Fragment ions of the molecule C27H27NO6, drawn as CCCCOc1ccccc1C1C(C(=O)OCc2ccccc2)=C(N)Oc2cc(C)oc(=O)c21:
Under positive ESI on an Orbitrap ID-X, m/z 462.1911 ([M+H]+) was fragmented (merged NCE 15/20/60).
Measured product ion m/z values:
65.0384 2 C5H5+
91.0540 100 C7H7+
136.0392 3 C7H6NO2+
139.0389 3 C7H7O3+
178.0499 19 C9H8NO3+
191.0338 4 C10H7O4+
204.0292 6 C10H6NO4+
222.0397 10 C10H8NO5+
268.0967 3 C16H14NO3+
298.0710 4 C16H12NO5+
312.0865 60 C17H14NO5+
462.1913 3 C27H28NO6+
